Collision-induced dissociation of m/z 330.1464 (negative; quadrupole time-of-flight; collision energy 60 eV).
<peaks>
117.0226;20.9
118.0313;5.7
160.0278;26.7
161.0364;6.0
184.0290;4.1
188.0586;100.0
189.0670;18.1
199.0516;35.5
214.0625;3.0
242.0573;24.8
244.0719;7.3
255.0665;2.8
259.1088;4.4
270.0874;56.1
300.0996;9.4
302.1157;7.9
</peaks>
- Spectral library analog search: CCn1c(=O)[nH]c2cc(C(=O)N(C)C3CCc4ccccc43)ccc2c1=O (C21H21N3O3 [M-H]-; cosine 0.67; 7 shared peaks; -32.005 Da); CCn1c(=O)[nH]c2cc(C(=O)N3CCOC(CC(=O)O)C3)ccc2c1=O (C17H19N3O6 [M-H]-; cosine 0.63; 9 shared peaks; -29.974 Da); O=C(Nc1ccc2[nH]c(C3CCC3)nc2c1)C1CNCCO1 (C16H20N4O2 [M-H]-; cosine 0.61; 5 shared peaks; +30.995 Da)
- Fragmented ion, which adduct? [M-H]-
- State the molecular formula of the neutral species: C17H21N3O4
- Interpreted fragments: 302.1157 C15H16N3O4-; 300.0996 C15H14N3O4-; 270.0874 C14H12N3O3-; 242.0573 C12H8N3O3-; 199.0516 C11H7N2O2-; 189.0670 C10H9N2O2-; 188.0586 C10H8N2O2-; 160.0278 C8H4N2O2-
- Propose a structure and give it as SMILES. CCC1COCCN1C(=O)c1ccc2c(=O)n(CC)c(=O)[nH]c2c1
- What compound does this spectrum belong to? 3-ethyl-7-(3-ethylmorpholine-4-carbonyl)-1,2,3,4-tetrahydroquinazoline-2,4-dione
